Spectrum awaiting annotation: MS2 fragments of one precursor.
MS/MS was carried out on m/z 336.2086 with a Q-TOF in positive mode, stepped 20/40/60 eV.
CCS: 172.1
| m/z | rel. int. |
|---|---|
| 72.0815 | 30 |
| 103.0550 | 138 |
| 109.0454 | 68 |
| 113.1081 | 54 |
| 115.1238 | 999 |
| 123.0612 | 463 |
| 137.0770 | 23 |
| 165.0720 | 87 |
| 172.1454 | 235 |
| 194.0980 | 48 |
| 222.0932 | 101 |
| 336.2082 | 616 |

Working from [M+H]+: M = 336.2086 - 1.0073 = 335.2013 Da.
Only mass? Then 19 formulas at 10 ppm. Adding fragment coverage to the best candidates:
C18H26FN3O2 +1.2 ppm, 93%
C11H23F2N9O +5.8 ppm, 83%
C16H25F4N3 +8.5 ppm, 73%
C14H22FN9 +9.3 ppm, 79%
C13H24F3N7 -9.6 ppm, 73%
C18H26FN3O2 accounts for the largest share of fragment intensity and is selected (+1.2 ppm, RDBE 7).
Top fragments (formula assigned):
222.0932 C12H13FNO2+, loss of C6H14N2
172.1454 C8H18N3O+, loss of C10H9FO
165.0720 C10H10FO+, loss of C8H17N3O
123.0612 C8H8F+, loss of C10H19N3O2
115.1238 C6H15N2+, loss of C12H12FNO2
113.1081 C6H13N2+, loss of C12H14FNO2
109.0454 C7H6F+, loss of C11H21N3O2; fluorobenzyl
Likely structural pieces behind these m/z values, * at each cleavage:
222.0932 *C(=O)CNC(=O)CC(C)c1ccccc1F
172.1454 *NCC(=O)N1CCN(CC)CC1
165.0720 *C(=O)CC(C)c1ccccc1F
123.0612 *C(C)c1ccccc1F
Matched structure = N-[2-(4-ethylpiperazin-1-yl)-2-oxoethyl]-3-(2-fluorophenyl)butanamide, C18H26FN3O2, CCN1CCN(C(=O)CNC(=O)CC(C)c2ccccc2F)CC1
